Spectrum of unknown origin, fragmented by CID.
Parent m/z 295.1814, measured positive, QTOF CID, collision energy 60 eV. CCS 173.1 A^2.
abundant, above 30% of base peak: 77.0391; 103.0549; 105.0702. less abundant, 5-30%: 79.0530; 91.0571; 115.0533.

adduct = [M+H-CH3OH]+
precursor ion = C19H23N2O+
fragments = 115.0533 C9H7+, 105.0702 C8H9+, 103.0549 C8H7+, 79.0530 C6H7+, 77.0391 C6H5+
diagnostic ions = 77.0391 = phenyl
formula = C20H26N2O2
name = 3-(1-methoxy-3-phenylpropan-2-yl)-3-methyl-1-[(3-methylphenyl)methyl]urea
smiles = COCC(Cc1ccccc1)N(C)C(=O)NCc1cccc(C)c1
